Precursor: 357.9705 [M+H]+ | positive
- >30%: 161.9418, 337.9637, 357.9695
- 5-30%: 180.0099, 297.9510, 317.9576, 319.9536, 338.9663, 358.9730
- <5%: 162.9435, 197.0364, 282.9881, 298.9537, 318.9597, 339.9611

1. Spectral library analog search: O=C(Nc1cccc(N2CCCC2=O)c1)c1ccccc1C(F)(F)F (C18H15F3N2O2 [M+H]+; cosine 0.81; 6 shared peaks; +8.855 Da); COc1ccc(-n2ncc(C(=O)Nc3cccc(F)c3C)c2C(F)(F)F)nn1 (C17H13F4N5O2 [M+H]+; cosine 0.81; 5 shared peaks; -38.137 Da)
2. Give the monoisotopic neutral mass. 356.9620
3. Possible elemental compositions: C12H3Cl2F2N5O2 (+0.1 ppm), C8H4ClF3N5O4P (-2.6 ppm), C10H7ClF3N3O2S2 (+3.3 ppm), C7H7F4NO7S2 (+9.0 ppm), C16H5ClFN3S2 (+9.7 ppm); 99 CHNOPSFCl formulas within 10 ppm
4. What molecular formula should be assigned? C10H7ClF3N3O2S2
5. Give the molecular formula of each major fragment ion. 337.9637 C10H7ClF2N3O2S2+, 297.9510 C10H5ClN3O2S2+, 161.9418 C4HClNO2S+
6. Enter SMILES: Cc1csc(C(NC(=O)c2snc(O)c2Cl)C(F)(F)F)n1
7. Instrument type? Bruker timsTOF Pro 2
8. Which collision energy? 20 eV
